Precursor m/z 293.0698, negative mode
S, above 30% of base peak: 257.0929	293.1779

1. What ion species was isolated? [M+Cl]-
2. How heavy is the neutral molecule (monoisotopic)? 258.1004
3. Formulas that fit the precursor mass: C14H14N2O3 (-0.2 ppm), C12H16F2N2S (+0.7 ppm), C8H20Cl2N4O (-3.9 ppm); 13 CHNOPSFCl formulas within 5 ppm
4. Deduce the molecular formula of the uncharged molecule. C14H14N2O3
5. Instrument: Orbitrap ID-X
6. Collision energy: NCE 20%
